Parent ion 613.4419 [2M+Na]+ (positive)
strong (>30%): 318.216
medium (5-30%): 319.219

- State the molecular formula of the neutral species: C16H29N3O2
- Can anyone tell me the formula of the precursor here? C32H58N6NaO4+
- Instrument: Bruker timsTOF Pro 2
- Which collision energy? 40 eV
- Collision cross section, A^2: 258.4
